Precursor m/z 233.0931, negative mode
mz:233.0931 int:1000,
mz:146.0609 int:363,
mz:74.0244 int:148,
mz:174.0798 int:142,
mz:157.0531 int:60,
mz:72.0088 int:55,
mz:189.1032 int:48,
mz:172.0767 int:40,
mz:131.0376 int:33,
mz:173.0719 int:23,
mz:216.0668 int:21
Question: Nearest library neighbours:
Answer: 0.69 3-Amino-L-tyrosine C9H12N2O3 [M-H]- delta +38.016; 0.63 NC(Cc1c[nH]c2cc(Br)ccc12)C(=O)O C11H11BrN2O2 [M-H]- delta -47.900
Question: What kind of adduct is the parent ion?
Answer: [M-H]-
Question: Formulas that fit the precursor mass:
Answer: C12H14N2O3 (-0.3 ppm), C7H15ClN6O (+3.4 ppm), C6H15N6O2P (+4.1 ppm); 4 CHNOPSFCl formulas within 5 ppm
Question: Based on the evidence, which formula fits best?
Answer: C12H14N2O3
Question: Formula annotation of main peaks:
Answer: 174.0798 C10H10N2O-; 157.0531 C10H7NO-; 146.0609 C9H8NO-; 74.0244 C2H4NO2-; 72.0088 C2H2NO2-
Question: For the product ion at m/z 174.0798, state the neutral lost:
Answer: C2H3O2
Question: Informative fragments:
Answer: 74.0244 = glycinate
Question: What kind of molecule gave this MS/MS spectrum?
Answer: Indoles and derivatives
Question: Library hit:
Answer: 5-Methoxy-dl-tryptophan
Question: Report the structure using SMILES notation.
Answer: COc1ccc2[nH]cc(CC(N)C(=O)O)c2c1
Question: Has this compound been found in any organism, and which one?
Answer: Solanum lycopersicum
Question: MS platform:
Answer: Orbitrap ID-X
Question: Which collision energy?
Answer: NCE 20
